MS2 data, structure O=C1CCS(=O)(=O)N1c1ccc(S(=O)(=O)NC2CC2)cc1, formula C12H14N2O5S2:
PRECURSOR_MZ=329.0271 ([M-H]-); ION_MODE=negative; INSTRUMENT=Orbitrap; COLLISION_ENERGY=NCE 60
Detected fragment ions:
- dominant (30-100%): 63.962,64.969,92.050,118.029,181.990
